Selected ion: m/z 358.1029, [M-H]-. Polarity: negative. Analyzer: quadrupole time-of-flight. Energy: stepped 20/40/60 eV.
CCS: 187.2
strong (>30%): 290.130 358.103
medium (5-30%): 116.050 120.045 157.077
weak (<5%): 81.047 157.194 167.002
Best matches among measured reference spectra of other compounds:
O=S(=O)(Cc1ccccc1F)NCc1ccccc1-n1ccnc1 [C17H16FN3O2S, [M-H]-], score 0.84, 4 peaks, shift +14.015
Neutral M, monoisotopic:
359.1104
What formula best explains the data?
C18H18FN3O2S
Fragment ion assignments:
157.077 C10H9N2-
Fragment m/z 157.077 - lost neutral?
C8H8FNO2S
Putative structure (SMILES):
Cc1nccn1-c1ccccc1CNS(=O)(=O)Cc1ccccc1F
What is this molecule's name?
1-(2-fluorophenyl)-N-{[2-(2-methyl-1H-imidazol-1-yl)phenyl]methyl}methanesulfonamide
